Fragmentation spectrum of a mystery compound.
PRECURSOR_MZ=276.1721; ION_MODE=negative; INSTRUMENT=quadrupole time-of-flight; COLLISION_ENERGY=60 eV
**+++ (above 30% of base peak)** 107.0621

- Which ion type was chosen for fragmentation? [M-H]-
- What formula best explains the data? C15H23N3O2
- Which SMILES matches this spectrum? Cc1cncc(NC(=O)NCC2CCOC2C(C)C)c1
